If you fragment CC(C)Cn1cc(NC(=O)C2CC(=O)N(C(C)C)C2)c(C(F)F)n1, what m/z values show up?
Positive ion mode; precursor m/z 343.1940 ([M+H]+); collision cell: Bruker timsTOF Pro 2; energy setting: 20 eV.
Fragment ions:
303.182,1.00 = C16H23N4O2+
343.195,0.27 = C16H25F2N4O2+
252.115,0.18 = C12H15FN3O2+
72.081,0.18 = C4H10N+
261.135,0.17 = C13H17N4O2+
272.122,0.06 = C12H16F2N3O2+
232.108,0.05 = C12H14N3O2+
200.082,0.02 = C11H10N3O+
190.116,0.02 = C8H14F2N3+
Ion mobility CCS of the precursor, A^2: 187.5
